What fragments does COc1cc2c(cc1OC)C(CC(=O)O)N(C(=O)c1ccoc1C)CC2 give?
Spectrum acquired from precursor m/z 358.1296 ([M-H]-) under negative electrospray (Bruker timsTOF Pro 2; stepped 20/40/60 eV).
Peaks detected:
119.0499:2[C8H7O-] 124.0407:5[C6H6NO2-] 146.0372:11[C9H6O2-] 147.0455:78[C9H7O2-] 162.0687:35[C10H10O2-] 177.0921:8[C11H13O2-] 314.1398:100[C18H20NO4-] 358.1296:35[C19H20NO6-]
